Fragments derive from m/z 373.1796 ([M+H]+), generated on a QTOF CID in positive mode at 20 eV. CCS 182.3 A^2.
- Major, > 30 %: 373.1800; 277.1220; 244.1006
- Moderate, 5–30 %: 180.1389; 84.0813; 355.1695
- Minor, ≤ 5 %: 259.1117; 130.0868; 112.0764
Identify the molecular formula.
C17H28N2O5S
Please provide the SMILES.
O=C(O)C1CCCN(S(=O)(=O)C2CCCN(C(=O)C3CCCC3)C2)C1
